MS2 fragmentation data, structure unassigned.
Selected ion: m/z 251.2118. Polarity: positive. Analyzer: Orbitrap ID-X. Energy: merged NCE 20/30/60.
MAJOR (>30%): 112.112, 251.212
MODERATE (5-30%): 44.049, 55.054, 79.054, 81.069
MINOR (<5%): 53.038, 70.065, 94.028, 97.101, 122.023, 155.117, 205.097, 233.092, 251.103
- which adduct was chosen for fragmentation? [M+H-H2O]+
- What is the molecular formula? C15H28N2O2
- Propose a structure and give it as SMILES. CN(CC1(O)CCCC1)C(=O)NC1CCCCCC1
